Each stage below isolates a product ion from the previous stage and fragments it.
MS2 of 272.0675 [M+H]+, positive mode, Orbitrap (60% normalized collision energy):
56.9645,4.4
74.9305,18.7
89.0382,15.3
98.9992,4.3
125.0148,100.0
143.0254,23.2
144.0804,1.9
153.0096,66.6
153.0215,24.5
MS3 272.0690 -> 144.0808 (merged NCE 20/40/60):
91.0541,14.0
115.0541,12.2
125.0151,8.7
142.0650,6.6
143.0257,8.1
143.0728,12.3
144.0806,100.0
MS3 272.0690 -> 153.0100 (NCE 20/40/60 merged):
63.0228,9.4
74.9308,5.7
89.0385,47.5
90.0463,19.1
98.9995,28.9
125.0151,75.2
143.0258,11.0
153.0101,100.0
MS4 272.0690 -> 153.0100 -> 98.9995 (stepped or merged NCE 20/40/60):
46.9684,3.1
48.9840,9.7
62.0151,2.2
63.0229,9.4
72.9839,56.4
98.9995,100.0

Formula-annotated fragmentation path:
C12H15ClNO4+ -(C2H5ClO4)-> C10H10N+
C12H15ClNO4+ -(C4H9NO3)-> C8H6ClO+ -(C3H2O)-> C5H4Cl+
1. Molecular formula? C12H14ClNO4
2. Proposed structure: Cc1ccc(C(=O)NCC(C)(O)C(=O)O)cc1Cl
3. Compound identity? 3-[(3-chloro-4-methylphenyl)formamido]-2-hydroxy-2-methylpropanoic acid
